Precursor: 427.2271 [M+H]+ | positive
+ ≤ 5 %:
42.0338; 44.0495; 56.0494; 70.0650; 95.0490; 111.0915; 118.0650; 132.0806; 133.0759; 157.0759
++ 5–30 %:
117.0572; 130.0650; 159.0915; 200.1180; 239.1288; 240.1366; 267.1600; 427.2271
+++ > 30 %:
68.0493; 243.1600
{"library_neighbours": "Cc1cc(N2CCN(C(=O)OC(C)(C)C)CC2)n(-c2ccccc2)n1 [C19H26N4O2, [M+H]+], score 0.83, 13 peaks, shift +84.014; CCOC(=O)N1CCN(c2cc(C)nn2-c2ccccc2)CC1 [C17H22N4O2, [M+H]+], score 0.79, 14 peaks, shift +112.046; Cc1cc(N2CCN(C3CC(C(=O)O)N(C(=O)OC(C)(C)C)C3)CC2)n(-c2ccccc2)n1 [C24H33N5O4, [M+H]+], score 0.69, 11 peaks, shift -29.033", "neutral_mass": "426.2202", "candidate_formulas": "C22H30N6OS (-0.8 ppm), C22H36ClN2O2P (-1.1 ppm), C21H31F5O3 (+1.1 ppm), C19H39O6PS (-1.6 ppm), C19H37ClFN2O3P (-3.8 ppm); 57 CHNOPSFCl formulas within 5 ppm", "formula": "C22H30N6OS", "class": "Amino acids, peptides, and analogues", "groups": "amide, secondary amine, tertiary amine, thioether, benzene ring, piperazine, pyrrolidine", "smiles": "Cc1cc(N2CCN(C3CNC(C(=O)N4CCSC4)C3)CC2)n(-c2ccccc2)n1", "name": "Teneligliptin", "instrument": "Orbitrap ID-X, MSn scans merged into one pseudo-MS2", "collision_energy": "stepped or merged NCE 20/40/45/60"}
